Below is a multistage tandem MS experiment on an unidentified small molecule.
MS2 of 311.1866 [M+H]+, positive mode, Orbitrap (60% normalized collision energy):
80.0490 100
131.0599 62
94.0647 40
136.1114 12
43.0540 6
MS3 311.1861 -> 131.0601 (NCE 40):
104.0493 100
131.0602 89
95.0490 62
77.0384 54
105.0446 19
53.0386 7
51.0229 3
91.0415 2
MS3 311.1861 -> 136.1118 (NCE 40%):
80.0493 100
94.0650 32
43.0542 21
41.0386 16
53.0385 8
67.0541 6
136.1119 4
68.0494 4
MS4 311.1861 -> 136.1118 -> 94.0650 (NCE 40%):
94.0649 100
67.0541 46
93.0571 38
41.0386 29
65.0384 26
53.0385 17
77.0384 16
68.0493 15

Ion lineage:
C18H23N4O+ -(C10H16N2O)-> C8H7N2+
C18H23N4O+ -(C9H9N3O)-> C9H14N+ -(C3H6)-> C6H8N+
Q: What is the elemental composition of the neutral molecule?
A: C18H22N4O
Q: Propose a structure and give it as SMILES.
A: C(C(C)C)C(C(=O)NCc1nc2ccccc2[nH]1)n1cccc1
